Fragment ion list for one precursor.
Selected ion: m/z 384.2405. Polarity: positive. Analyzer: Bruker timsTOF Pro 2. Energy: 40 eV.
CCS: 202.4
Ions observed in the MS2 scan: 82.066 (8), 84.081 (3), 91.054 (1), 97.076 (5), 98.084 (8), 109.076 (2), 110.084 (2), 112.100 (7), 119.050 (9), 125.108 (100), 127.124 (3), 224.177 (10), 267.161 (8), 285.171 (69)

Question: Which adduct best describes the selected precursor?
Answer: [M+H]+
Question: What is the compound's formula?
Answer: C21H29N5O2
Question: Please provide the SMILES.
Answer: Cc1ccccc1-c1nc(CN2CCN(C(C)C(=O)N3CCCC3)CC2)no1
Question: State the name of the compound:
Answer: 2-(4-{[5-(2-methylphenyl)-1,2,4-oxadiazol-3-yl]methyl}piperazin-1-yl)-1-(pyrrolidin-1-yl)propan-1-one
